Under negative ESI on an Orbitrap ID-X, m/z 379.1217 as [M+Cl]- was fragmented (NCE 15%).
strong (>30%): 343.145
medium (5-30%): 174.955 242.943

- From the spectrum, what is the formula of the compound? C22H20N2O2
- Major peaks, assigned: 343.145 C22H19N2O2-
- Mass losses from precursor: ClH (hydrogen chloride) to 343.145
- 2D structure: Cc1ccccc1C(=O)Nc1ccccc1NC(=O)c1ccccc1C
